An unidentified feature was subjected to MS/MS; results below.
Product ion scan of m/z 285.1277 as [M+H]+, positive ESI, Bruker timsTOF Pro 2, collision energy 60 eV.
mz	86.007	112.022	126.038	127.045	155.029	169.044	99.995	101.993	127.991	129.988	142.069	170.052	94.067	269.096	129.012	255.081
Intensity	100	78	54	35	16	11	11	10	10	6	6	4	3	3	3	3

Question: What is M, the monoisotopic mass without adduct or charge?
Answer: 284.1195
Question: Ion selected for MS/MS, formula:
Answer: C13H21N2O3S+
Question: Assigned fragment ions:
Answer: 169.044 C7H9N2OS+, 155.029 C6H7N2OS+, 127.045 C6H9NS+, 126.038 C6H8NS+, 86.007 C3H4NS+
Question: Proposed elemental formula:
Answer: C13H20N2O3S
Question: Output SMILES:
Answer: CC(C)(C)c1ncc(C(=O)NC2CC(O)C(O)C2)s1
Question: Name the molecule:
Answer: 2-tert-butyl-N-[(1R,3R,4S)-3,4-dihydroxycyclopentyl]-1,3-thiazole-5-carboxamide
